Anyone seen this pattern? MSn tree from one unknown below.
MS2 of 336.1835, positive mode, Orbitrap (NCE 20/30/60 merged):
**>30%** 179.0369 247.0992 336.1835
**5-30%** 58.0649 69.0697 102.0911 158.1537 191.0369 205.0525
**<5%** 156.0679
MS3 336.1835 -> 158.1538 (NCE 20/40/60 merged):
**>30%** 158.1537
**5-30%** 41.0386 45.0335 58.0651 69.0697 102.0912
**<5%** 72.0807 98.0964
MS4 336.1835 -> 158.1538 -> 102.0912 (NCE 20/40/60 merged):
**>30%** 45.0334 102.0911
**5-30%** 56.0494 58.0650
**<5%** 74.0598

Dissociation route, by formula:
C18H27ClN3O+ -(C9H7ClN2)-> C9H20NO+ -(C4H8)-> C5H12NO+
- Adduct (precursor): [M+H]+
- Which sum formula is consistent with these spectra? C18H26ClN3O
- Compound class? Organoheterocyclic compounds > Quinolines and derivatives > Aminoquinolines and derivatives
- Structure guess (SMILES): CCN(CCO)CCCC(C)Nc1ccnc2cc(Cl)ccc12
- Best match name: Hydroxychloroquine
